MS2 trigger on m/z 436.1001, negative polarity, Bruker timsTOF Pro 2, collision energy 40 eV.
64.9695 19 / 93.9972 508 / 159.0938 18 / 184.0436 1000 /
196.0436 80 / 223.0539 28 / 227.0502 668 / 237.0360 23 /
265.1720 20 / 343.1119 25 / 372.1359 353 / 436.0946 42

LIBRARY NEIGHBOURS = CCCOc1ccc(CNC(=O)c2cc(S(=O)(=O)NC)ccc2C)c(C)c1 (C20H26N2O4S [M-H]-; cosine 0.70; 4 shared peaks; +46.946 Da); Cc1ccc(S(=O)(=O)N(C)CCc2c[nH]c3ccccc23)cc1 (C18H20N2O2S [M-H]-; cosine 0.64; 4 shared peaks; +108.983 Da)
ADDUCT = [M-H]-
FORMULA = C19H23N3O5S2
FRAGMENTS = 196.0436 C9H10NO2S-, 184.0436 C8H10NO2S-, 93.9972 CH4NO2S-
SMILES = CNS(=O)(=O)c1ccc(C)c(C(=O)N2CCc3c(cccc3S(=O)(=O)NC)C2)c1
